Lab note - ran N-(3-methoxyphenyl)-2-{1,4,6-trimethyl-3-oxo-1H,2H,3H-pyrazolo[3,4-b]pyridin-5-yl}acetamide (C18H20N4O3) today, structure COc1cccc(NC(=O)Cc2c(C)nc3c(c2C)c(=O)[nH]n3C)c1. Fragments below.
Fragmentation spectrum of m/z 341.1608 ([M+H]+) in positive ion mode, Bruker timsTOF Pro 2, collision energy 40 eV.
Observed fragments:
>30% at m/z 190.0978 [C10H12N3O+].
5-30% at m/z 124.0765 [C7H10NO+], 175.0742, 176.0818 [C9H10N3O+], 177.0908, 203.0694, 218.0931 [C11H12N3O2+], 341.1623 [C18H21N4O3+].
Collision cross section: 186.9
